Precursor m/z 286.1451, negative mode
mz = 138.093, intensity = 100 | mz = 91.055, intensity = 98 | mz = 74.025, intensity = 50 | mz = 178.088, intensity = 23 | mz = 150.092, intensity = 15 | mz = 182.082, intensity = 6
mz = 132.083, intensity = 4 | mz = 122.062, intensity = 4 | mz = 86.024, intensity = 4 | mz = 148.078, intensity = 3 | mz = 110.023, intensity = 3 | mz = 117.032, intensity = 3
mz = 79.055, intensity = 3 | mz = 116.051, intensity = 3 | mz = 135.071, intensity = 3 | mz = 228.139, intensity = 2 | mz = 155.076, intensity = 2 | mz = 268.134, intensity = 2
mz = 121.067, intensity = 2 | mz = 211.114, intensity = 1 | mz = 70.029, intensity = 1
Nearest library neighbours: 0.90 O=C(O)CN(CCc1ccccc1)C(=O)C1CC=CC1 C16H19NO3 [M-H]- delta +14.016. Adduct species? [M-H]-. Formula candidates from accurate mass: C8H23FN5O3P (+0.4 ppm), C17H21NO3 (+0.8 ppm), C12H21F4NO2 (+5.3 ppm); 16 CHNOPSFCl formulas within 10 ppm. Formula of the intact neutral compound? C17H21NO3. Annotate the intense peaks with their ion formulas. 178.088 C10H12NO2-; 150.092 C9H12NO-; 138.093 C8H12NO-; 91.055 C7H7-; 74.025 C2H4NO2-. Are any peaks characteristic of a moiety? 74.025 = glycinate. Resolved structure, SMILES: C(CN(CC(=O)O)C(=O)C1CC=CCC1)c1ccccc1. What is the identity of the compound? 2-[1-(cyclohex-3-en-1-yl)-N-(2-phenylethyl)formamido]acetic acid. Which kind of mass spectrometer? Bruker timsTOF Pro 2. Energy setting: 40 eV. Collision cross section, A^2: 175.3.
